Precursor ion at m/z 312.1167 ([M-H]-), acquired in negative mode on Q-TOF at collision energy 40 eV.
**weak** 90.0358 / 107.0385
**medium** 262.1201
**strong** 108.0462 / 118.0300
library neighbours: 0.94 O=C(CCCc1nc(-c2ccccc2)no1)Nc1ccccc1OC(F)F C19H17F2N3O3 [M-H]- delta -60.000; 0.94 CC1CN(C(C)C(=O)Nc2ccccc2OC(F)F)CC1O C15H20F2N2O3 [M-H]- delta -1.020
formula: C14H17F2N3O3
precursor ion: C14H16F2N3O3-
fragments: 262.1201 C13H16N3O3-, 118.0300 C7H4NO-
groups: amide, lactam, tertiary amine, benzene ring, piperazine
smiles: N(C(=O)C(C)N1CCNC(=O)C1)c1ccc(OC(F)F)cc1
